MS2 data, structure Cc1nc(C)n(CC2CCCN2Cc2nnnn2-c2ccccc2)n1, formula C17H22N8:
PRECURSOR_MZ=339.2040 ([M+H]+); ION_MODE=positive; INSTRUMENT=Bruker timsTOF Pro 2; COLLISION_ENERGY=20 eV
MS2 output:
| No. | Mass | Abundance | Ion |
| --- | --- | --- | --- |
| 1 | 84.081 | 3 | C5H10N+ |
| 2 | 96.081 | 45 | C6H10N+ |
| 3 | 131.061 | 3 | C8H7N2+ |
| 4 | 193.146 | 100 | C10H17N4+ |
| 5 | 214.135 | 10 |  |
| 6 | 242.141 | 18 | C13H16N5+ |
| 7 | 339.205 | 12 | C17H23N8+ |
CCS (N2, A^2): 175.8
